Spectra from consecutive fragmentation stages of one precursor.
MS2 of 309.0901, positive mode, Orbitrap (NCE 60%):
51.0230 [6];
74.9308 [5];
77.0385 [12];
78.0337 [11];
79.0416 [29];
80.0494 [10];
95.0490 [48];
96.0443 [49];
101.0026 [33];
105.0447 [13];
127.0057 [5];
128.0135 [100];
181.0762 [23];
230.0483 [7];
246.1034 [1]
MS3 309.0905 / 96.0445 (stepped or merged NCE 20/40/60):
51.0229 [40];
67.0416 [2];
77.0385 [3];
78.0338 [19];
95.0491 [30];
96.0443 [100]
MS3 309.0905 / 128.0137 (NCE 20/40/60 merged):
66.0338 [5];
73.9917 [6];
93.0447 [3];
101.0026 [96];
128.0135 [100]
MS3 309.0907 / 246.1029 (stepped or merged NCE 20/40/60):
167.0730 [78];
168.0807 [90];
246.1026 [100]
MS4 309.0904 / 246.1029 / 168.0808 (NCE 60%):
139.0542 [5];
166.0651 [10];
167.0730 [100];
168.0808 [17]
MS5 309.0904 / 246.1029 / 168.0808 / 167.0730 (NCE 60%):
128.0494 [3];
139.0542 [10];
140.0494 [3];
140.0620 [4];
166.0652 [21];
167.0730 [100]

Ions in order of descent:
C17H14ClN4+, minus C12H9N2 gives C5H5ClN2+
Adduct: [M+H]+
Formula: C17H13ClN4
Name: JIB 04
Smiles: Clc1ccc(NN=C(c2ccccc2)c2ccccn2)nc1
